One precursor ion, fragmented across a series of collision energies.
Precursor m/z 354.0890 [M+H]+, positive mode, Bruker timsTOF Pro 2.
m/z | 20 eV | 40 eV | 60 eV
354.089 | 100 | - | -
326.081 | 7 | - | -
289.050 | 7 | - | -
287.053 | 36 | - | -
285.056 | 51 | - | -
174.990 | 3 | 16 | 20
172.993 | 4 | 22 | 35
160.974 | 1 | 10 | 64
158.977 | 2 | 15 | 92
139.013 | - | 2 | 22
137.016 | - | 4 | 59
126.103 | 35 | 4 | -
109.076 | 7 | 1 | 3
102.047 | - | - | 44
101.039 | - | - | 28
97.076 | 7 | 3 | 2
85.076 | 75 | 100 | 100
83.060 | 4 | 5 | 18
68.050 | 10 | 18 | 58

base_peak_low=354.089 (C15H18Cl2N5O+); base_peak_high=85.076 (C4H9N2+)
1. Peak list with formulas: 285.056 C13H15Cl2N2O+, 172.993 C8H7Cl2+, 158.977 C7H5Cl2+, 137.016 C8H6Cl+, 102.047 C8H6+, 101.039 C8H5+, 85.076 C4H9N2+, 83.060 C4H7N2+
2. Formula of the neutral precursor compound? C15H17Cl2N5O
3. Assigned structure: NC1CN(C(=O)CCc2ccc(Cl)cc2Cl)CC1n1ccnn1
4. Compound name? 1-[(3R,4S)-3-amino-4-(1H-1,2,3-triazol-1-yl)pyrrolidin-1-yl]-3-(2,4-dichlorophenyl)propan-1-one
